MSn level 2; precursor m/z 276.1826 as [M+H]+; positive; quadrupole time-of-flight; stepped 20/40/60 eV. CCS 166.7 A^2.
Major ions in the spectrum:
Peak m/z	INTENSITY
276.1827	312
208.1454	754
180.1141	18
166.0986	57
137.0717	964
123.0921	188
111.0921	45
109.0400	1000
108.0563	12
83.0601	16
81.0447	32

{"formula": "C14H21N5O", "smiles": "CCn1nc(C)cc1C(=O)NCC(C)Cn1cccn1", "name": "1-ethyl-3-methyl-N-[2-methyl-3-(1H-pyrazol-1-yl)propyl]-1H-pyrazole-5-carboxamide"}
